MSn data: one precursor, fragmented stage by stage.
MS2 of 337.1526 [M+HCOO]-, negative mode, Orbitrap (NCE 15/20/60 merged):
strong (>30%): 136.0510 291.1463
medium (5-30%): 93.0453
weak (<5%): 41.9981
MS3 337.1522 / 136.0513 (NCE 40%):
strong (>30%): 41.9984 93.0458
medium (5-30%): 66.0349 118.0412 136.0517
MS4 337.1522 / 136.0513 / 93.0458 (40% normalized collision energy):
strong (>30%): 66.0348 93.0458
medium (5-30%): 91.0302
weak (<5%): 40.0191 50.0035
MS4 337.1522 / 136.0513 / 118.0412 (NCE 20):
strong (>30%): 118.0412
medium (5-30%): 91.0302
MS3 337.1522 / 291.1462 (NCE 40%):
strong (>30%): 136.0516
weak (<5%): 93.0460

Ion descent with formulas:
C15H21N4O5-, minus C9H15NO4 gives C6H6N3O-, minus CHNO gives C5H5N2-
C15H21N4O5-, minus C9H15NO4 gives C6H6N3O-, minus H2O gives C6H4N3-
C15H21N4O5-, minus CH2O2 gives C14H19N4O3-
{"formula": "C14H20N4O3", "smiles": "CC1(C)CC(NC(=O)Nc2ccc(C(N)=O)nc2)CCO1"}
